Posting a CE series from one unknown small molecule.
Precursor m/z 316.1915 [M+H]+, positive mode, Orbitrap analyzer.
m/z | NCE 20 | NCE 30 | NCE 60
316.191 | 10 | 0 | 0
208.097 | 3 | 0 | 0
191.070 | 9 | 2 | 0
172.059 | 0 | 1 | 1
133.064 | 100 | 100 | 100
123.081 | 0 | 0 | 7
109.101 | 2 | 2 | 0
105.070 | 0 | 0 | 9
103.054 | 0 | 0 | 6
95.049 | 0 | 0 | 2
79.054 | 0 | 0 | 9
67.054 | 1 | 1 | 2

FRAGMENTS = 133.064 C9H9O+
FORMULA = C19H25NO3
SMILES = CCc1ccc(C(=O)OCC(=O)NCCC2=CCCCC2)cc1
